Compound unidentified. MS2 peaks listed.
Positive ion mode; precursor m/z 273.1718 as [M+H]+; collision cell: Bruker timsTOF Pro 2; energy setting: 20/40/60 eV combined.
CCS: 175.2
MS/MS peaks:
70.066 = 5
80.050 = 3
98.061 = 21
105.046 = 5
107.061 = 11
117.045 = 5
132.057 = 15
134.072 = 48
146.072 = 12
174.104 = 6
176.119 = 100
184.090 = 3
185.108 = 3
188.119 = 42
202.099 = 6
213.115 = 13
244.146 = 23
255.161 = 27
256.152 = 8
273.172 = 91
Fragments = 255.161 C15H19N4+, 244.146 C14H18N3O+, 213.115 C12H13N4+, 188.119 C11H14N3+, 176.119 C10H14N3+, 134.072 C7H8N3+, 132.057 C7H6N3+, 98.061 C5H8NO+
Neutral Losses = H2O (water) to 255.161
Formula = C15H20N4O
Rdbe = 8
Smiles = CC(C)n1cc2cc(NC(=O)C3CCNC3)ccc2n1
